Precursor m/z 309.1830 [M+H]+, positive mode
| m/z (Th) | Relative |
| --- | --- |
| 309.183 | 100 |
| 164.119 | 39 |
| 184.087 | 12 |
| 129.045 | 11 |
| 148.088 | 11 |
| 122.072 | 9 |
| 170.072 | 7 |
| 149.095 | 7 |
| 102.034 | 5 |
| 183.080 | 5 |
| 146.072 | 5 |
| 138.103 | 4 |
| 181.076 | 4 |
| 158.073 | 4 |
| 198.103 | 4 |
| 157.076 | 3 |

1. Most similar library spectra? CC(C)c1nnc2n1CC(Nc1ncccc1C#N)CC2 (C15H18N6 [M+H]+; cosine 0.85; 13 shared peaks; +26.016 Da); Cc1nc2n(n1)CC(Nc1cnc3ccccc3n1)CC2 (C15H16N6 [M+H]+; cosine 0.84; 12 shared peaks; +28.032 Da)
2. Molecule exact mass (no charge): 308.1749
3. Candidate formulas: C14H29O5P (+1.5 ppm), C17H20N6 (+2.5 ppm), C14H26F2N2OS (+7.6 ppm), C18H25FO3 (-9.9 ppm); 24 CHNOPSFCl formulas within 10 ppm
4. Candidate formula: C17H20N6
5. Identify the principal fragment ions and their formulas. 184.087 C11H10N3+; 183.080 C11H9N3+; 170.072 C10H8N3+; 164.119 C9H14N3+; 149.095 C8H11N3+; 148.088 C8H10N3+; 129.045 C8H5N2+; 122.072 C6H8N3+
6. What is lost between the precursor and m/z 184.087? C6H11N3
7. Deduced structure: CC(C)c1nc2n(n1)CC(Nc1cnc3ccccc3n1)CC2
8. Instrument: Bruker timsTOF Pro 2
9. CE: 20/40/60 eV combined
10. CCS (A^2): 178.9
